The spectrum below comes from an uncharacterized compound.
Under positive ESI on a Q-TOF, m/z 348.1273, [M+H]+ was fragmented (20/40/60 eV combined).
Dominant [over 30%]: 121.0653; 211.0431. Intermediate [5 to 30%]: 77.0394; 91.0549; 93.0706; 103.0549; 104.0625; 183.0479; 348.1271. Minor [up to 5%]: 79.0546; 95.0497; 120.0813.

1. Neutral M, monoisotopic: 347.1191
2. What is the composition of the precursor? C18H22NO4S+
3. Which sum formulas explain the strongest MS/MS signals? 211.0431 C10H11O3S+, 183.0479 C9H11O2S+, 121.0653 C8H9O+
4. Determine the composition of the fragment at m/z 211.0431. C10H11O3S+
5. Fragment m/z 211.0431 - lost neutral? C8H11NO
6. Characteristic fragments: 77.0394 = phenyl
7. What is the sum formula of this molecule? C18H21NO4S
8. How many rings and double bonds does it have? 9
9. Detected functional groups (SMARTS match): amide; benzene ring; furan
10. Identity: 5-(5-methanesulfonyl-2,3-dimethylbenzoyl)-4H,5H,6H,7H,8H-furo[3,2-c]azepine
11. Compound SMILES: Cc1cc(S(C)(=O)=O)cc(C(=O)N2CCCc3occc3C2)c1C
